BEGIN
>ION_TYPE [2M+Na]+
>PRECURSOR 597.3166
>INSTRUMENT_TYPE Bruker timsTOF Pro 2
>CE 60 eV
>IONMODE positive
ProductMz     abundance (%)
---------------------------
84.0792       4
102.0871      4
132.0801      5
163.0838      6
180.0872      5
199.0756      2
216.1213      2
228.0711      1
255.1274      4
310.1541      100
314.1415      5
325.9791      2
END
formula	C16H21N3O2
precursor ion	C32H42N6NaO4+
rdbe	8
smiles	NC(Cc1c[nH]c2ccccc12)C(=O)N1CCCC(O)C1
